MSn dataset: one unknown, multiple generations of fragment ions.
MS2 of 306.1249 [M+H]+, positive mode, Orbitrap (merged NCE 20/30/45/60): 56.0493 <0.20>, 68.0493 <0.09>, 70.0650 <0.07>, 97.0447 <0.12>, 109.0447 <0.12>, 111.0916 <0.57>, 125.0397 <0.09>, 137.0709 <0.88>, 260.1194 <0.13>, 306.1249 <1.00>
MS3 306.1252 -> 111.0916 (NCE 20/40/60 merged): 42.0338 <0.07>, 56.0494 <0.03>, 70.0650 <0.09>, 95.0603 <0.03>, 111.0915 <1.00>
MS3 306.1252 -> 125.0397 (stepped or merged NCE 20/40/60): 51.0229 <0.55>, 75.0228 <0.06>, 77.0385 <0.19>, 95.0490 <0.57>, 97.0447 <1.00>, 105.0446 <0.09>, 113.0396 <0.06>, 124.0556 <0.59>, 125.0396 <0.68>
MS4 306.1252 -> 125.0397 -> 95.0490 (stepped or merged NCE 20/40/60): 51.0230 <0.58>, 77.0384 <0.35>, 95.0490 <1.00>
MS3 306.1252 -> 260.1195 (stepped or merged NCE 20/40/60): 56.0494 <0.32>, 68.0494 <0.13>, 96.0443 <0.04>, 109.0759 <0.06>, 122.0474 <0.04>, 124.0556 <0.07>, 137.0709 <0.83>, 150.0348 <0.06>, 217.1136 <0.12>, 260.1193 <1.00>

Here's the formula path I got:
C15H17FN3O3+ -(C9H6FNO3)-> C6H11N2+
C15H17FN3O3+ -(C8H11N3O2)-> C7H6FO+
C15H17FN3O3+ -(CH2O2)-> C14H15FN3O+
Q: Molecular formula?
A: C15H16FN3O3
Q: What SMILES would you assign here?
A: Cc1nn(C)c(C)c1C(=O)NC(C(=O)O)c1ccccc1F
